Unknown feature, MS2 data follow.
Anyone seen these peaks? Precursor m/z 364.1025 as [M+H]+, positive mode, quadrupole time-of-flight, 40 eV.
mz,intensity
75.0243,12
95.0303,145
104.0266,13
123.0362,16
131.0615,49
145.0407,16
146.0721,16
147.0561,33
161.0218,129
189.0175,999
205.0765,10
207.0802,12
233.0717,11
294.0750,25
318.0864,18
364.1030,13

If [M+H]+ is correct, the neutral compound is 364.1025 - 1.0073 = 363.0952 Da.
Against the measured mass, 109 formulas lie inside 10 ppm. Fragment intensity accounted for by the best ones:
C13H13F4N5O3 -0.6 ppm, 100%
C16H12F3N5O2 +2.5 ppm, 100%
C9H20F2N5O4PS +2.9 ppm, 100%
C16H15F2N5OS -3.6 ppm, 100%
Fragments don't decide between C16H12F3N5O2 and C13H13F4N5O3 here. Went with C16H12F3N5O2 (+2.5 ppm, RDBE 12).
Assign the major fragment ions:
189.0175 C8H4F3O2+, loss of C8H9N5
161.0218 C7H4F3O+, loss of C9H9N5O
Fragment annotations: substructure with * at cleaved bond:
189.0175 *C(=O)c1ccc(OC(F)(F)F)cc1
161.0218 *c1ccc(OC(F)(F)F)cc1
Best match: Cc1ccc(-n2cnnn2)cc1NC(=O)c1ccc(OC(F)(F)F)cc1 [C16H12F3N5O2]
